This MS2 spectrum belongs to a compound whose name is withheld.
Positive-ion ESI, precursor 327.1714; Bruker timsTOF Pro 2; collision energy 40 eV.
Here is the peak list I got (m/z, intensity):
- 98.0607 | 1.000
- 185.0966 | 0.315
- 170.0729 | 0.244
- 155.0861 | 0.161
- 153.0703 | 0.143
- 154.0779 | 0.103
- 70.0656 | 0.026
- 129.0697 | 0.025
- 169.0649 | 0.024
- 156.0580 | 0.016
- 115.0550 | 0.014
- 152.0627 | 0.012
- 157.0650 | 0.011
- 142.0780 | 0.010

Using [M+H]+, the arithmetic 327.1714 - 1.0073 gives 326.1641 Da for M.
How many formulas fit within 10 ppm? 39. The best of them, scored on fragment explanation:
C19H22N2O3 +3.3 ppm, 100%
C10H27N6O2PS -3.9 ppm, 98%
C13H23N6O2P +6.5 ppm, 92%
Fragments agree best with C19H22N2O3, which has 10 rings plus double bonds and a +3.3 ppm error.
Formulas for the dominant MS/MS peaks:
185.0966 C13H13O+, loss of C6H10N2O2
170.0729 C12H10O+, loss of C7H13N2O2
155.0861 C12H11+, loss of C7H12N2O3
154.0779 C12H10+, loss of C7H13N2O3
153.0703 C12H9+, loss of C7H14N2O3
98.0607 C5H8NO+, loss of C14H15NO2
What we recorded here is (2S)-N-[2-(2-methoxynaphthalen-1-yl)ethyl]-1-methyl-5-oxopyrrolidine-2-carboxamide, with formula C19H22N2O3 and SMILES c12ccccc1c(CCNC(=O)C1CCC(=O)N1C)c(OC)cc2.
